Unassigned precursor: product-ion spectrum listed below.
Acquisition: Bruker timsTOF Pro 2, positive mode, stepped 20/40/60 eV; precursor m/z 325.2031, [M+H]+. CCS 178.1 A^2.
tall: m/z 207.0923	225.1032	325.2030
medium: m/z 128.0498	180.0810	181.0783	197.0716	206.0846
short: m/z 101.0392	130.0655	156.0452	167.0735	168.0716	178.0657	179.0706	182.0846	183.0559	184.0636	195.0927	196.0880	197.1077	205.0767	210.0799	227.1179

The [M+H]+ assignment implies a neutral mass of 325.2031 - 1.0073 = 324.1958 Da.
The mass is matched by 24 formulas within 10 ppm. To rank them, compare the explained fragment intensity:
C19H24N4O +2.5 ppm, 94%
C9H22F2N10O +3.7 ppm, 76%
C11H26ClFN8 +1.6 ppm, 53%
Fragment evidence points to C19H24N4O; deviation +2.5 ppm, 10 rings plus double bonds.
Peak-by-peak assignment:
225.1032 C14H13N2O+, loss of C5H12N2
207.0923 C14H11N2+, loss of C5H14N2O
206.0846 C14H10N2+, loss of C5H15N2O
197.0716 C12H9N2O+, loss of C7H16N2
182.0846 C12H10N2+, loss of C7H15N2O
181.0783 C12H9N2+, loss of C7H16N2O
180.0810 C13H10N+, loss of C6H15N3O
128.0498 C9H6N+, loss of C10H19N3O
For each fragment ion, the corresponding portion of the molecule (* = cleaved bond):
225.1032 *C(=O)c1cc2ccccc2nc1N1CCCC1
128.0498 *c1cc2ccccc2nc1*
Pretty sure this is c1cccc2cc(C(=O)N3CCCNCC3)c(N3CCCC3)nc12 - formula checks out as C19H24N4O.
